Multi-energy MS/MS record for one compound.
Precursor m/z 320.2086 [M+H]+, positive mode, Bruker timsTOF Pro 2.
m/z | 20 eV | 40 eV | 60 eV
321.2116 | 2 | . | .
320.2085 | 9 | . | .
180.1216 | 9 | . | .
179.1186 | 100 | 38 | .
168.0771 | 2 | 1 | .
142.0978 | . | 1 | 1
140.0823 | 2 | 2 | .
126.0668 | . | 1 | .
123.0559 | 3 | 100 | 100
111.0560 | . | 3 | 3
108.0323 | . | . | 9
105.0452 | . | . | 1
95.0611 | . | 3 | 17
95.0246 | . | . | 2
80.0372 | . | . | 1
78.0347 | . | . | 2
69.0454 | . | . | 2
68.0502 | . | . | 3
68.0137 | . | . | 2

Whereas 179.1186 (C10H15N2O+) is the most intense fragment under gentle conditions, 123.0559 (C6H7N2O+) prevails under harsh ones.
Fragments	179.1186 C10H15N2O+, 123.0559 C6H7N2O+, 95.0611 C5H7N2+
Formula	C16H25N5O2
Smiles	CCc1c(C(=O)N2CCN3C(=O)NCC3C2)cnn1CC(C)C
